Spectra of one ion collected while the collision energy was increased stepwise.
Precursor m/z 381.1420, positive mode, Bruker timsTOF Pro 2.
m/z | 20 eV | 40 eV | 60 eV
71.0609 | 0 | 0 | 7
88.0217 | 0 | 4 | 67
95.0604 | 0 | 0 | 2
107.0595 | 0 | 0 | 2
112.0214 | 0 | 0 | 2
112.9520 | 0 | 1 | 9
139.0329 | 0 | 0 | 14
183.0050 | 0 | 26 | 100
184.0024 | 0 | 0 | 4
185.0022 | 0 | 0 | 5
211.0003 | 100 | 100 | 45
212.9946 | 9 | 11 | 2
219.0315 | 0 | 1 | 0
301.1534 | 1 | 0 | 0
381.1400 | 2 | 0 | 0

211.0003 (C8H7N2OS2+) is most intense at low collision energy but is overtaken by 183.0050 (C7H7N2S2+) at high collision energy.
adduct: [M+H]+
fragments: 211.0003 C8H7N2OS2+; 183.0050 C7H7N2S2+
formula: C17H24N4O2S2
smiles: CN(C)c1nc2sc(C(=O)NC3CCC(=O)NC3C(C)(C)C)cc2s1
